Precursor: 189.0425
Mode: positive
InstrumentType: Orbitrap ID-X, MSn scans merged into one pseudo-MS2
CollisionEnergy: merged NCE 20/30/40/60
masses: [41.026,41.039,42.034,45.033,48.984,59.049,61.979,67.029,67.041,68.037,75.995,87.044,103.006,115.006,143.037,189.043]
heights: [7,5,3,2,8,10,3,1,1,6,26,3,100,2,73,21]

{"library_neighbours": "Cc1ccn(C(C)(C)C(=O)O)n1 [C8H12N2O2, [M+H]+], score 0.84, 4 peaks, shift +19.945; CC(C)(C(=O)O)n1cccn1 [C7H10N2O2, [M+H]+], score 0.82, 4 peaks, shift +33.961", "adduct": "[M+H]+", "candidate_formulas": "C7H9ClN2O2 (-0.2 ppm), C6H9N2O3P (+0.8 ppm), C5H5FN4O3 (+3.5 ppm)", "formula": "C7H9ClN2O2", "neutral_losses": "CH2O2 (formic acid (or H2O + CO)) to 143.037", "rdbe": "4", "smiles": "c1nn(C(C)(C)C(=O)O)cc1Cl"}
